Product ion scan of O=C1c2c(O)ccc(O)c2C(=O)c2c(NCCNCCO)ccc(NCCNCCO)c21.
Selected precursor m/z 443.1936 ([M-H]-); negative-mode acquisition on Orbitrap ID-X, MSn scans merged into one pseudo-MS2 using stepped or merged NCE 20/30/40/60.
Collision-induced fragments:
# Intense, 30-100%
277.061 / 295.072 / 370.140 / 383.148 / 443.195
# Moderate, 5-30%
252.053 / 254.045 / 264.053
